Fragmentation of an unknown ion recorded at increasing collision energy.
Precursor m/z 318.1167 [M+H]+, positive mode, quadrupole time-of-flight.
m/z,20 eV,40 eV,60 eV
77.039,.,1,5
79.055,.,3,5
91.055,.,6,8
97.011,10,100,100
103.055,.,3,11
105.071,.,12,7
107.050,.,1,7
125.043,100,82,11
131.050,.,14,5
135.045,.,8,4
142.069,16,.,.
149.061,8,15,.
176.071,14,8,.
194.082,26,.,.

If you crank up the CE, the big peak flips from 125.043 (C7H9S+) to 97.011 (C5H5S+).
1. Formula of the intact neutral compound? C17H19NO3S
2. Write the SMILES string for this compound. OC(=O)c1ccc(CCC(=O)NC(C)Cc2cccs2)cc1
